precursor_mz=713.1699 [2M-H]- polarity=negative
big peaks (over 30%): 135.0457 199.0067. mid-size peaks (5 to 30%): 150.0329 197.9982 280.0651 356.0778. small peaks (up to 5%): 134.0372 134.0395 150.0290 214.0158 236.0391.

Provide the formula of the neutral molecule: C15H19NO7S. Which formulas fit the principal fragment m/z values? 280.0651 C13H14NO4S-, 236.0391 C11H10NO3S-, 199.0067 C8H7O4S-, 197.9982 C8H6O4S-, 135.0457 C8H7O2-, 134.0372 C8H6O2-. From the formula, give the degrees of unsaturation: 7. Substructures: carboxylic acid, methoxy, sulfonamide, benzene ring, pyrrolidine. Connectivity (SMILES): O1CCOc2c1cccc2S(=O)(=O)N1CCCC1(COC)C(=O)O. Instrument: Bruker timsTOF Pro 2. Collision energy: 60 eV. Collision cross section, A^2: 241.7.
